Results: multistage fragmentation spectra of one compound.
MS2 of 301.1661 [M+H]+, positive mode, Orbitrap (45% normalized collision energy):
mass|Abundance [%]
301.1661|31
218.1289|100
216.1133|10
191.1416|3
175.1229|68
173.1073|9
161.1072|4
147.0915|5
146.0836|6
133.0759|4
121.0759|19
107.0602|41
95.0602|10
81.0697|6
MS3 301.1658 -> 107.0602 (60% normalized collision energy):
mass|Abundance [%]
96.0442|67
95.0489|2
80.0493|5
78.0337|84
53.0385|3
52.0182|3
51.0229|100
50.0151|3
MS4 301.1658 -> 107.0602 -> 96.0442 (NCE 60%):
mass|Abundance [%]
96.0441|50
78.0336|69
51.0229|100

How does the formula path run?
C16H21N4O2+ -(C10H14N2O2)-> C6H7N2+
What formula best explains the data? C16H20N4O2
Deduced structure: Cc1cc(C(=O)NCC2CCN(c3ccccn3)CC2)no1
